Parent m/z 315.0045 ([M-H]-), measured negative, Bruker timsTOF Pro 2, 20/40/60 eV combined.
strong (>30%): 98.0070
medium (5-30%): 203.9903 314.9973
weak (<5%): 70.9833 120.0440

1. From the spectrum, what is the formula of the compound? C12H13ClN2O2S2
2. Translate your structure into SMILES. O=S(=O)(Cc1ccccc1Cl)NCCc1nccs1
